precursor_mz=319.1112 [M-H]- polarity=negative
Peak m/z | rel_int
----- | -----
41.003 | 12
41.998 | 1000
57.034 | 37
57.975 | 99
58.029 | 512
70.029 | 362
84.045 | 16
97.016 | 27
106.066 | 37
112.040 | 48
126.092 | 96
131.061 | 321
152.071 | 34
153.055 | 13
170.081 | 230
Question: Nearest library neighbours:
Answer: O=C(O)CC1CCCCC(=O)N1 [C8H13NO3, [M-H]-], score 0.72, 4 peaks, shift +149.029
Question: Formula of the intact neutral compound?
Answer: C16H20N2O3S
Question: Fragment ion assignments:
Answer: 70.029 C3H4NO-; 58.029 C2H4NO-; 41.998 CNO-
Question: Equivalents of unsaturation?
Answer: 8
Question: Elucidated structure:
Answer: Cc1cccc(NC(=S)NC(=O)CC2CC(C)(C)OC2=O)c1
Question: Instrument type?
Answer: Orbitrap ID-X
Question: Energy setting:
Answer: NCE 60
